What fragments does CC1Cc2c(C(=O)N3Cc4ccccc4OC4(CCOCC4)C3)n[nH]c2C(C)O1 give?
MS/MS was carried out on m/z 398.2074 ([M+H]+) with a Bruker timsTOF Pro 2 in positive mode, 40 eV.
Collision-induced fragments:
96.0810 (3), 97.0651 (18), 107.0495 (8), 114.0918 (3), 135.0558 (6), 179.0824 (100), 196.1090 (8), 262.1556 (4), 274.1552 (2), 292.1664 (6)
CCS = 194.5
